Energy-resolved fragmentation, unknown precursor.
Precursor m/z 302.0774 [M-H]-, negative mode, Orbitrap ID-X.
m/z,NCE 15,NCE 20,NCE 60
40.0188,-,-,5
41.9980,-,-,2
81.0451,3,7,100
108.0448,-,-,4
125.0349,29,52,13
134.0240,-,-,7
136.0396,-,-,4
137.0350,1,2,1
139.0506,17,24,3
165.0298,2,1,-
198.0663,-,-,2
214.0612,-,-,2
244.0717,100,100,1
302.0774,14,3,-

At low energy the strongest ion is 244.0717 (C12H10N3O3-), but at high energy 81.0451 (C4H5N2-) outgrows it.
{"fragments": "244.0717 C12H10N3O3-, 139.0506 C6H7N2O2-, 125.0349 C5H5N2O2-, 81.0451 C4H5N2-", "formula": "C14H13N3O5", "smiles": "Cc1cc(C(=O)OCC(=O)Nc2ccc3c(c2)OCO3)n[nH]1"}
